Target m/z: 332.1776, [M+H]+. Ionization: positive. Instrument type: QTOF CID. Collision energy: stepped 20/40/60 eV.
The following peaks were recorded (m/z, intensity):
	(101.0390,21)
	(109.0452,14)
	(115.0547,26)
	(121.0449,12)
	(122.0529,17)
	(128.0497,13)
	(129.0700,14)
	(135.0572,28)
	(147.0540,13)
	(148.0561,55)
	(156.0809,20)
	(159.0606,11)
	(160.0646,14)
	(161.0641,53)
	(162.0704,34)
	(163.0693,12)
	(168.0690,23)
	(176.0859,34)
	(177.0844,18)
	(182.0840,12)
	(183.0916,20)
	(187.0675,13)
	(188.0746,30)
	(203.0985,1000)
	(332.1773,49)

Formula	C18H22FN3O2
Smiles	Cc1cnn(-c2ccc(C(C)NC(=O)C3CCOCC3)cc2F)c1
Name	N-{1-[3-fluoro-4-(4-methyl-1H-pyrazol-1-yl)phenyl]ethyl}oxane-4-carboxamide
